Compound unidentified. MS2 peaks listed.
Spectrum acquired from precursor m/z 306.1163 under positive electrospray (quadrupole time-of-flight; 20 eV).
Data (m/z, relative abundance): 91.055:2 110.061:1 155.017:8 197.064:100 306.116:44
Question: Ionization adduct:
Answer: [M+H]+
Question: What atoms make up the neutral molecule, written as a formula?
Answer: C16H19NO3S
Question: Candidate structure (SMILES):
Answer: c1(C)ccc(OCCCS(=O)(=O)c2ccc(C)cc2)cn1
